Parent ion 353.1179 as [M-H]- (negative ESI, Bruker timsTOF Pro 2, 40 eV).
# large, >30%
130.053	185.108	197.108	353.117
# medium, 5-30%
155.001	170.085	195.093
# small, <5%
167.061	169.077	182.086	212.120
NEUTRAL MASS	354.1247
PRECURSOR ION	C19H18ClN4O-
FRAGMENTS	197.108 C13H13N2-; 195.093 C13H11N2-; 185.108 C12H13N2-; 170.085 C11H10N2-; 155.001 C6H4ClN2O-; 130.053 C8H6N2-
FORMULA	C19H19ClN4O
RDBE	12
GROUPS	amide, benzene ring, pyridine, piperidine, imidazole, aryl chloride
SMILES	O=C(c1ccc(Cl)cn1)N1CCC(Cc2nc3ccccc3[nH]2)CC1
